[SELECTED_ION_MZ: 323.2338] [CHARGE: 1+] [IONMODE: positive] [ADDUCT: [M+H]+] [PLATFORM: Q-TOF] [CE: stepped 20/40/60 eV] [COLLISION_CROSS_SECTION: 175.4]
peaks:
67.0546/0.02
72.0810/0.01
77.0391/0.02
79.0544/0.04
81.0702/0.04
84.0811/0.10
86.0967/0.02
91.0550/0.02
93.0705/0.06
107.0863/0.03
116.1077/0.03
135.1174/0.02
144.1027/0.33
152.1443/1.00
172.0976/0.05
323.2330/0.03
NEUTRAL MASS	322.2256
PRECURSOR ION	C18H31N2O3+
FRAGMENTS	172.0976 C8H14NO3+; 152.1443 C10H18N+; 144.1027 C7H14NO2+; 107.0863 C8H11+; 93.0705 C7H9+; 84.0811 C5H10N+; 81.0702 C6H9+; 79.0544 C6H7+
DIAGNOSTIC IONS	84.0811 = tetrahydropyridinium (piperidine type)
FORMULA	C18H30N2O3
RDBE	5
GROUPS	amide; methoxy; piperidine
SMILES	COCC(=O)NC(C(=O)N1CCCC2(CC=CCC2)C1)C(C)C
